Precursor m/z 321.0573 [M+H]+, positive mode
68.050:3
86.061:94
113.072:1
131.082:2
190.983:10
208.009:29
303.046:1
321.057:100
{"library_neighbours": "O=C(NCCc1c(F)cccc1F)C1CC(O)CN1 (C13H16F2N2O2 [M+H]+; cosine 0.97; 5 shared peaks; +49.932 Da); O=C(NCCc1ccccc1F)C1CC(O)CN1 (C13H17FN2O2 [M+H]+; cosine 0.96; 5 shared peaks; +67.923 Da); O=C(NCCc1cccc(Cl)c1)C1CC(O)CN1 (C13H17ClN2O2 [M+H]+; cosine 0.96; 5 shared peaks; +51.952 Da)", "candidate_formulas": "C13H15Cl2FN2O2 (+1.8 ppm), C14H12F4O2S (+1.9 ppm), C16H13FO4S (-5.7 ppm), C10H17N4O2PS2 (-9.5 ppm); 94 CHNOPSFCl formulas within 10 ppm", "formula": "C13H15Cl2FN2O2", "precursor_ion": "C13H16Cl2FN2O2+", "smiles": "CC(NC(=O)C1CC(O)CN1)c1c(Cl)ccc(F)c1Cl", "name": "N-[1-(2,6-dichloro-3-fluorophenyl)ethyl]-4-hydroxypyrrolidine-2-carboxamide", "instrument": "Bruker timsTOF Pro 2", "collision_energy": "20 eV", "ccs": "170.8"}
